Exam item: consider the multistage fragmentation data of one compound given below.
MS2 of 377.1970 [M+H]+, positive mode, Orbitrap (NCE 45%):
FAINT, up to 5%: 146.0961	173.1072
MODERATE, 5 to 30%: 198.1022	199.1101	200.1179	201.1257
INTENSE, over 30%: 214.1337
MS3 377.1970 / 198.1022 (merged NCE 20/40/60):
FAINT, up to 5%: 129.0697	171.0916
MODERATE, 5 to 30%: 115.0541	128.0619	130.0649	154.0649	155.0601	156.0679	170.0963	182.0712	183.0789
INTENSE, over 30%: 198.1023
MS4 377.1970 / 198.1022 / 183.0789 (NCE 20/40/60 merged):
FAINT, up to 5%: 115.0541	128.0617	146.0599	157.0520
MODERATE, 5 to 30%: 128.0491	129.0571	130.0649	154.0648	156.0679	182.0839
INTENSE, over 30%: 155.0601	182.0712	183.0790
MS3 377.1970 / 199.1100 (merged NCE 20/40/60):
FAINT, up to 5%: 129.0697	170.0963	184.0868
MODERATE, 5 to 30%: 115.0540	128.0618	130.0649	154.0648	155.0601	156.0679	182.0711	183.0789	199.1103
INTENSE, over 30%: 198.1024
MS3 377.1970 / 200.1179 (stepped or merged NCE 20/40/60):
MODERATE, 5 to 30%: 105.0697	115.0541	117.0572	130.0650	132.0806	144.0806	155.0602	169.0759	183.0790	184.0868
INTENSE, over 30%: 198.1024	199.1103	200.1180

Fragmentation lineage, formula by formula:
C22H25N4O2+, minus C10H13NO2 gives C12H12N3+, minus CH3 gives C11H9N3+
C22H25N4O2+, minus C10H12NO2 gives C12H13N3+
C22H25N4O2+, minus C10H11NO2 gives C12H14N3+
FORMULA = C22H24N4O2
SMILES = CC(=O)c1cccc(NC(=O)Cn2cc(-c3ccc(C)cc3)c(N(C)C)n2)c1
